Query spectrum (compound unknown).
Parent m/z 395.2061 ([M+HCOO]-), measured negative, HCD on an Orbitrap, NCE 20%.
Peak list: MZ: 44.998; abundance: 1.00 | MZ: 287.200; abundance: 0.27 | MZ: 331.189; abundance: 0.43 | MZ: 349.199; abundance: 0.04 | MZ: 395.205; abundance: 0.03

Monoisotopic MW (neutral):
350.2093
What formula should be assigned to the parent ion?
C21H31O7-
Main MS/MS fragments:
331.189 C20H27O4-; 287.200 C19H27O2-; 44.998 CHO2-
Ion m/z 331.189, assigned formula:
C20H27O4-
What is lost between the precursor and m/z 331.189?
CH4O3
What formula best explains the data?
C20H30O5
How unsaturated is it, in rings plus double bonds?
6
Name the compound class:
Lactones / Gamma butyrolactones
Biosynthetic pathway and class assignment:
Terpenoids > Diterpenoids > Labdane diterpenoids
What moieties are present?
lactone; alcohol
Assigned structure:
C1CC2C(C)(CO)C(O)CCC2(C)C(CC=C2C(=O)OCC2O)C1=C
Assigned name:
Andropanolide
